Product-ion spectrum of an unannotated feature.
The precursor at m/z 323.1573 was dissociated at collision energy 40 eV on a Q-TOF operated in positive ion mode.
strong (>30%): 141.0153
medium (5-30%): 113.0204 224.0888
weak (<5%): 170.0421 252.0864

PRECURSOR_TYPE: [M+H]+. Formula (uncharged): C17H20F2N2O2. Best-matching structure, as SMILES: O=C(NCC1CC1)C1CCCN(C(=O)c2cc(F)cc(F)c2)C1.
